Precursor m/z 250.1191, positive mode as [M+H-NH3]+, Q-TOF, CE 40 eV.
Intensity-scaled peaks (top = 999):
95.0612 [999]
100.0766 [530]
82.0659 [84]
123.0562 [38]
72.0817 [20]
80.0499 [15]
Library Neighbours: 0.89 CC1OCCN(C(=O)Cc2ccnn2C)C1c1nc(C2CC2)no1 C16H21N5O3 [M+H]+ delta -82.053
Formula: C12H18N4O3
Groups: amide, morpholine, pyrazole
Smiles: C1COC(C)C(C(N)=O)N1C(=O)Cc1cnn(C)c1
